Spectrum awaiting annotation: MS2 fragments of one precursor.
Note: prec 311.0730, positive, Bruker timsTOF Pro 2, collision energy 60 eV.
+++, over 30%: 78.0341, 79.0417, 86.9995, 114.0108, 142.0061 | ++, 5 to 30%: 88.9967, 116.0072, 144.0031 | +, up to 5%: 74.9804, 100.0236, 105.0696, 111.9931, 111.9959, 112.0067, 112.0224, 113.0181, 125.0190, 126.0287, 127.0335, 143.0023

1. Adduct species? [M+H]+
2. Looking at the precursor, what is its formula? C13H16ClN4OS+
3. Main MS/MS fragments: 142.0061 C6H5ClNO+, 114.0108 C5H5ClN+, 78.0341 C5H4N+
4. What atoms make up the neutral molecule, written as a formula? C13H15ClN4OS
5. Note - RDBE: 8
6. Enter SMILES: Cn1cc(Cl)cc1C(=O)N1CCN(c2nccs2)CC1
